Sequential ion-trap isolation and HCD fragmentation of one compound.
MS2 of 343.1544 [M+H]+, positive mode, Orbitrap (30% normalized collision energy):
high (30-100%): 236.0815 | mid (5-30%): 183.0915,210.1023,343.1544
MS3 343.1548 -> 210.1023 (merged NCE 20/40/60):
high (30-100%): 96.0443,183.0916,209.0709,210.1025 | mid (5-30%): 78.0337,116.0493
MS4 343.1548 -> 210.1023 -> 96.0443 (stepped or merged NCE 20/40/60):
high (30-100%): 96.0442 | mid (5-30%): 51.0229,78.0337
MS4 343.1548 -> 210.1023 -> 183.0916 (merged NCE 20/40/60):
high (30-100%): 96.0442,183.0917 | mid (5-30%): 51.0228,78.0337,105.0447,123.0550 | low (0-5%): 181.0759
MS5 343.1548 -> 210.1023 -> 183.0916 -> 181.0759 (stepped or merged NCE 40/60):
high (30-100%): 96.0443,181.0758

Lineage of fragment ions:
C21H19N4O+ -(C8H7NO)-> C13H12N3+ -(CHN)-> C12H11N2+ -(H2)-> C12H9N2+
formula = C21H18N4O
smiles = c1ccccc1-c1nc2ccccn2c1NC(=O)NCc1ccccc1
name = 1-BENZYL-3-{2-PHENYLIMIDAZO[1,2-A]PYRIDIN-3-YL}UREA
